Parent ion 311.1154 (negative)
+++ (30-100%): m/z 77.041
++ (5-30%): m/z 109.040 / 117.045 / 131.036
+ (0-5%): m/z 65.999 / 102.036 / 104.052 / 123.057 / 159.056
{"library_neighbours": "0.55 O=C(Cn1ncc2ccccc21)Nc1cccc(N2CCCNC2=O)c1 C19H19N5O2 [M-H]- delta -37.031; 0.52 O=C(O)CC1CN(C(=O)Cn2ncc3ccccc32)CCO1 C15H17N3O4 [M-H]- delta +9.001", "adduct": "[M-H]-", "neutral_mass": "312.1222", "formula": "C16H16N4O3", "groups": "amide, benzene ring, pyrazole", "name": "N-[(3,5-dimethyl-1,2-oxazol-4-yl)methyl]-4-hydroxy-1-phenyl-1H-pyrazole-3-carboxamide", "smiles": "Cc1noc(C)c1CNC(=O)c1nn(-c2ccccc2)cc1O", "instrument": "Bruker timsTOF Pro 2", "collision_energy": "60 eV", "ccs": "180.4"}
